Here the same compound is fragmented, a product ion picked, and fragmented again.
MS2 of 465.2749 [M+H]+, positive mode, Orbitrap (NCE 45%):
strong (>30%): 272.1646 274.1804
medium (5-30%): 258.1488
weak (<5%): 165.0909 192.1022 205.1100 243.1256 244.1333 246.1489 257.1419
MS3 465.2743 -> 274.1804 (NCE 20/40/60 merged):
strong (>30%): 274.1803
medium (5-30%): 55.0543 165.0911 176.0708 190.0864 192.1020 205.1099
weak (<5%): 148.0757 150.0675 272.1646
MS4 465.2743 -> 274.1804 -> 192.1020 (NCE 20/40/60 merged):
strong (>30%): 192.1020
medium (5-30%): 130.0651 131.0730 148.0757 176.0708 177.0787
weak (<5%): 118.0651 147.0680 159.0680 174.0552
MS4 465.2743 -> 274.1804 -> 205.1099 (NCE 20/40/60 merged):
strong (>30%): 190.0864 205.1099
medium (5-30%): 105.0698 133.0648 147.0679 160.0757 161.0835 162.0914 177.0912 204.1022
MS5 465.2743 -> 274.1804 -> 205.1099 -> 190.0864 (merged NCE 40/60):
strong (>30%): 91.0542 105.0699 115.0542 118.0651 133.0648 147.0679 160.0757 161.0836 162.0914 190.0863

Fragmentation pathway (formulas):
C28H37N2O4+ -(C11H13NO2)-> C17H24NO2+ -(C6H10)-> C11H14NO2+
C28H37N2O4+ -(C11H13NO2)-> C17H24NO2+ -(C5H9)-> C12H15NO2+ -(CH3)-> C11H12NO2+
formula: C28H36N2O4
np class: Alkaloids > Tyrosine alkaloids > Isoquinoline alkaloids
smiles: CCC1CN2CCc3cc(OC)c(OC)cc3C2CC1CC1=NCCc2cc(O)c(OC)cc21
name: Psychotrine
